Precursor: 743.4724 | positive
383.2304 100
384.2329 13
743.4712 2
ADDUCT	[2M+Na]+
NEUTRAL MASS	360.2413
FORMULA	C21H32N2O3
INSTRUMENT	Bruker timsTOF Pro 2
COLLISION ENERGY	20 eV
CCS	284.3
